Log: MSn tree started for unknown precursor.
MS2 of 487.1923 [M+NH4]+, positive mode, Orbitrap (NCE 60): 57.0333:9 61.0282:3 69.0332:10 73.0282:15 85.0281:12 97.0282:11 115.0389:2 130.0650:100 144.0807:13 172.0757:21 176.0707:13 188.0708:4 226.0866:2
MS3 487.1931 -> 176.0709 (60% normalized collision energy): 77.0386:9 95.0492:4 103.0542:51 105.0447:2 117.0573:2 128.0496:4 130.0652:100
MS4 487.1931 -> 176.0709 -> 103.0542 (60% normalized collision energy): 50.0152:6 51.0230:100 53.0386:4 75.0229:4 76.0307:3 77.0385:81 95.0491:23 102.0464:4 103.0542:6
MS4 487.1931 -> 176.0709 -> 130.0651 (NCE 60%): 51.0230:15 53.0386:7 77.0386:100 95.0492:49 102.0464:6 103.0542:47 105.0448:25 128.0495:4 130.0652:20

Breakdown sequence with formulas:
C21H31N2O11+ -(C11H21NO9)-> C10H10NO2+ -(CH2O2)-> C9H8N+
{"formula": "C21H27NO11", "class": "Organoheterocyclic compounds > Indoles and derivatives > Indolyl carboxylic acids and derivatives", "smiles": "O=C(O)Cc1cn(C2OCC(O)C(O)C2OC2OC(CO)C(O)C(O)C2O)c2ccccc12"}
